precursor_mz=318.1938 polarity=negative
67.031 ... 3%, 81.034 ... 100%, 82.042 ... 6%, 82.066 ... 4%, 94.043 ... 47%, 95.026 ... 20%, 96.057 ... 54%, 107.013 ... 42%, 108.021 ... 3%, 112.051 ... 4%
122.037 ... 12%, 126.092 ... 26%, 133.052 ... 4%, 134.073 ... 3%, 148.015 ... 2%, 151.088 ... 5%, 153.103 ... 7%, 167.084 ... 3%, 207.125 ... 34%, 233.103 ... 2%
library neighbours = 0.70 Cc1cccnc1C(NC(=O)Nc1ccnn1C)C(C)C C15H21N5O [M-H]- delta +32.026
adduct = [M-H]-
candidate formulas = C16H25N5O2 (+0.8 ppm), C13H26FN5O3 (-2.8 ppm), C14H30N3O3P (-4.4 ppm), C11H25F4N5O (+4.9 ppm), C15H29NO6 (+5.0 ppm); 11 CHNOPSFCl formulas within 10 ppm
formula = C16H25N5O2
precursor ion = C16H24N5O2-
fragments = 207.125 C10H15N4O-, 126.092 C7H12NO-, 96.057 C4H6N3-, 94.043 C4H4N3-, 81.034 C5H5O-
rdbe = 7
smiles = CC(C)=CCNC(=O)Nc1cnn(CC(=O)NC2CCCC2)c1
name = N-cyclopentyl-2-(4-{[(3-methylbut-2-en-1-yl)carbamoyl]amino}-1H-pyrazol-1-yl)acetamide
instrument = Bruker timsTOF Pro 2
collision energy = 40 eV
ccs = 184.4
